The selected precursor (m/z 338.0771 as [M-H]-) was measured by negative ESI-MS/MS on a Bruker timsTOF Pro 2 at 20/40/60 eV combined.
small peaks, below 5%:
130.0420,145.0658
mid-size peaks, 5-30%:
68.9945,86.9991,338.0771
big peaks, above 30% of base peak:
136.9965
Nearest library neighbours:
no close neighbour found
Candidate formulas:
C10H16ClF2N7S (-0.2 ppm), C15H12F3N3O3 (+3.8 ppm), C10H13N9O3S (-5.4 ppm); 87 CHNOPSFCl formulas within 10 ppm
Which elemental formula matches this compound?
C15H12F3N3O3
Report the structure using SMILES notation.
CCc1ccc2occ(C(=O)NCc3noc(C(F)(F)F)n3)c2c1
